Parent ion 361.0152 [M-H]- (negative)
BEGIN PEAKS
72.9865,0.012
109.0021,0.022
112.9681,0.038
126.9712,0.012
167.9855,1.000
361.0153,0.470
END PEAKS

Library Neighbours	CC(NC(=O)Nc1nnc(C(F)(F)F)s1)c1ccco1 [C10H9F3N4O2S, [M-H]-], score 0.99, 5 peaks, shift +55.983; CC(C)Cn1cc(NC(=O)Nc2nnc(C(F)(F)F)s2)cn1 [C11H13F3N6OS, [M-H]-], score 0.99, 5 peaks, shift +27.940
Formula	C13H10ClF3N4OS
Smiles	O=C(Nc1nnc(C(F)(F)F)s1)NC1CCc2cc(Cl)ccc21
Instrument	Bruker timsTOF Pro 2
Collision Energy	stepped 20/40/60 eV
Ccs	179.5
